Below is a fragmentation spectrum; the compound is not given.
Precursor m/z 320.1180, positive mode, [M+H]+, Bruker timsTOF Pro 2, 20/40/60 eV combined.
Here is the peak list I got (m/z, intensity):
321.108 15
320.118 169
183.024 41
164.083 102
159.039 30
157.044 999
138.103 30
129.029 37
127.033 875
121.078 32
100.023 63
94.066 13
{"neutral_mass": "319.1103", "precursor_ion": "C14H18N5O2S+", "fragments": "183.024 C7H7N2O2S+; 164.083 C8H10N3O+; 157.044 C6H9N2OS+; 127.033 C5H7N2S+; 100.023 C4H6NS+", "formula": "C14H17N5O2S", "groups": "urea, pyrazole, thiazole", "smiles": "O=C(Nc1nc2c(s1)COCC2)NC1CCc2[nH]ncc2C1"}
